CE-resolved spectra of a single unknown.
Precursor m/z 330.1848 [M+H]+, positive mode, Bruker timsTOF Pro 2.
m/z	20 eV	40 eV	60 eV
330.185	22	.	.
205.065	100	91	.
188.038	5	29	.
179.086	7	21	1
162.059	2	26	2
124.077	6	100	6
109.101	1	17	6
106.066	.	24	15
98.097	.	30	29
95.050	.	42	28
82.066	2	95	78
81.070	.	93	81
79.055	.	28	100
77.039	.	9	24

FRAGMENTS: 188.038 C7H10NO3S+, 162.059 C6H12NO2S+, 124.077 C7H10NO+, 109.101 C8H13+, 106.066 C7H8N+, 98.097 C6H12N+, 95.050 C6H7O+, 82.066 C5H8N+
FORMULA: C15H27N3O3S
SMILES: NS(=O)(=O)CC1CCN(C(=O)NCC2(C3CC3)CCC2)CC1
NAME: N-[(1-cyclopropylcyclobutyl)methyl]-4-(sulfamoylmethyl)piperidine-1-carboxamide
